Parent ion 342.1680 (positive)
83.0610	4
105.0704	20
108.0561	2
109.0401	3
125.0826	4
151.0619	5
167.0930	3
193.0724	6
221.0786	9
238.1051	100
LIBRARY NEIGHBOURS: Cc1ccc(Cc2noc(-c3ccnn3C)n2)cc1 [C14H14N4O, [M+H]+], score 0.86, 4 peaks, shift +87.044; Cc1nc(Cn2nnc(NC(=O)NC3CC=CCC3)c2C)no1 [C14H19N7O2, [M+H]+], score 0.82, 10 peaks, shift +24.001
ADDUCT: [M+H]+
FORMULA: C16H19N7O2
SMILES: Cc1nc(Cn2nnc(NC(=O)NC(C)c3ccccc3)c2C)no1
INSTRUMENT: Bruker timsTOF Pro 2
COLLISION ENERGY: 20 eV
CCS: 181.6
